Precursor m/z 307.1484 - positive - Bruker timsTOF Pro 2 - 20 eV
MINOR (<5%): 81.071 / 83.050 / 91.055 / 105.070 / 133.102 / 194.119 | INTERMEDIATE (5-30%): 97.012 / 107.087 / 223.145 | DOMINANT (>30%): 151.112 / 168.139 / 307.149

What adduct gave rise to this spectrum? [M+H]+
Candidate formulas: C14H27O3PS (-2.4 ppm), C16H22N2O2S (+3.0 ppm), C9H19FN8OS (+8.1 ppm), C17H23O3P (+8.6 ppm); 33 CHNOPSFCl formulas within 10 ppm
Empirical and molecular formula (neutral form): C16H22N2O2S
Identify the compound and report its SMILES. O=C(NCc1cccs1)NC1C2CCOC2C12CCCC2
